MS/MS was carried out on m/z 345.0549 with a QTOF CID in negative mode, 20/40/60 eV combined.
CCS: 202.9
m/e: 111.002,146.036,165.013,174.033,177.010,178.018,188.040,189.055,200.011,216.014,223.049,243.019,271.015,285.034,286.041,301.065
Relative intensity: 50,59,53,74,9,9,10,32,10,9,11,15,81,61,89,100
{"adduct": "[M-H]-", "neutral_mass": "346.0623", "candidate_formulas": "C16H14N2O5S (-0.5 ppm), C19H19ClS2 (+1.5 ppm), C13H15ClF4O4 (+7.7 ppm); 125 CHNOPSFCl formulas within 10 ppm", "formula": "C16H14N2O5S", "fragments": "301.065 C15H13N2O3S-; 286.041 C14H10N2O3S-; 285.034 C14H9N2O3S-; 165.013 C7H5N2OS-; 146.036 C9H6O2-", "smiles": "OC(=O)c1csc(CNC(=O)C2=Cc3cccc(OC)c3OC2)n1"}
